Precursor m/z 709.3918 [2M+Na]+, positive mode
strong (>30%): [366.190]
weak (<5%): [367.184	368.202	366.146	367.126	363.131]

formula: C18H25N5O2
fragments: 366.190 C18H25N5NaO2+
instrument: Bruker timsTOF Pro 2
collision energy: 40 eV
ccs: 252.0
